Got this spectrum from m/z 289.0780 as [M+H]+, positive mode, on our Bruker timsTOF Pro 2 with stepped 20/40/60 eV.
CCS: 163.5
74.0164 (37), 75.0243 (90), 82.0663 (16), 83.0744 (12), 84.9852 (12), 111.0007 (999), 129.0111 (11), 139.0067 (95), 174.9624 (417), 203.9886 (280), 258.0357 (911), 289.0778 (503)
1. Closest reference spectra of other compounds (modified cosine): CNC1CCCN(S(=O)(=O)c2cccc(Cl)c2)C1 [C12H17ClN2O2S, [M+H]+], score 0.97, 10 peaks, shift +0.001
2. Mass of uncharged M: 288.0699
3. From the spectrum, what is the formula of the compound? C12H17ClN2O2S
4. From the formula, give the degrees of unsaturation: 5
5. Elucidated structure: CNC1CCCN(S(=O)(=O)c2ccc(Cl)cc2)C1
